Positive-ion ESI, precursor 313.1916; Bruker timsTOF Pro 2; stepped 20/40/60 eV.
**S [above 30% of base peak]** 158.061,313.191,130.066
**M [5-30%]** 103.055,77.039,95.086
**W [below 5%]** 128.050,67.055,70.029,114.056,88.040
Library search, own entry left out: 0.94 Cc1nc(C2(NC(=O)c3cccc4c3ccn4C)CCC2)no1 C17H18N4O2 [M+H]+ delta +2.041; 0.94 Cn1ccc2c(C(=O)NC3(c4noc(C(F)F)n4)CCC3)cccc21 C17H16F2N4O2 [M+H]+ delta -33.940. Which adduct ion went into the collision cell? [M+H]+. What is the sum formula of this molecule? C19H24N2O2. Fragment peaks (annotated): 158.061 C10H8NO+; 130.066 C9H8N+; 77.039 C6H5+. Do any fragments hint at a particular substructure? 77.039 = phenyl. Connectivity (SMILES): Cn1ccc2ccc(C(=O)N3CCOCC3CC3CCC3)cc21.
